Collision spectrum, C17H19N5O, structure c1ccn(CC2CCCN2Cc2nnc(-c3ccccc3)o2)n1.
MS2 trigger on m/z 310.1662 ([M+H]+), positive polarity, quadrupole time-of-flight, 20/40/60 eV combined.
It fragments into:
m/z 81.0574, intensità 2
m/z 84.0810, intensità 4
m/z 94.0653, intensità 2
m/z 96.0811, intensità 100
m/z 139.0873, intensità 3
m/z 164.1191, intensità 78
m/z 242.1295, intensità 7
m/z 310.1669, intensità 12
CCS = 173.4
